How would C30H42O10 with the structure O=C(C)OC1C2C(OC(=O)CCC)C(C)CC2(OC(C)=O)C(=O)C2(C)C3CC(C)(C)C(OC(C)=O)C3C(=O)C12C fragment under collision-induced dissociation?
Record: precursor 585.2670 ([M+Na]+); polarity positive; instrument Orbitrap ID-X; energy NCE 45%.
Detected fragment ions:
<peaks>
69.033 / 25.4 = C4H5O+
83.049 / 56.8 = C5H7O+
153.018 / 39.2 = C7H5O4+
205.084 / 100.0 = C10H14NaO3+
211.112 / 22.8
213.127 / 36.3
239.107 / 20.9
267.175 / 28.8
295.169 / 38.3
</peaks>
